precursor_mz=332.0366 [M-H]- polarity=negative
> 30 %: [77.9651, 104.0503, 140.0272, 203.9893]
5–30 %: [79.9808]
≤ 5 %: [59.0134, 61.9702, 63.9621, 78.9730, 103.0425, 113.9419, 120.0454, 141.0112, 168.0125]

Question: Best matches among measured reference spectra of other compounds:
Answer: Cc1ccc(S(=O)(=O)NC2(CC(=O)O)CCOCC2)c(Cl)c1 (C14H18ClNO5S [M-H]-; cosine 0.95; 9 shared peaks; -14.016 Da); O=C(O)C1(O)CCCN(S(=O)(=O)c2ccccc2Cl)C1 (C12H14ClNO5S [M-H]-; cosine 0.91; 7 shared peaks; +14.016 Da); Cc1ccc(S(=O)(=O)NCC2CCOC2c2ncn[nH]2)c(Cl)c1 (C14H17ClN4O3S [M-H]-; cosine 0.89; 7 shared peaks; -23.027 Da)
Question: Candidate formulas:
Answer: C13H16ClNO5S (+0.3 ppm), C17H10F3NOS (+1.1 ppm), C13H9FN5O3P (+3.5 ppm), C9H14F2NO8P (+4.1 ppm), C20H9F2NS (+4.5 ppm); 44 CHNOPSFCl formulas within 5 ppm
Question: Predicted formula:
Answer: C13H16ClNO5S
Question: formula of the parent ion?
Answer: C13H15ClNO5S-
Question: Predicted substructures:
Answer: carboxylic acid; sulfonamide; benzene ring; aryl chloride
Question: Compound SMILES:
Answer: Cc1ccc(Cl)c(S(=O)(=O)NC2(CC(=O)O)CCOC2)c1
Question: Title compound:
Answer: 2-[3-(2-chloro-5-methylbenzenesulfonamido)oxolan-3-yl]acetic acid
Question: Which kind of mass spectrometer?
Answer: Orbitrap ID-X
Question: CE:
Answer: NCE 60%
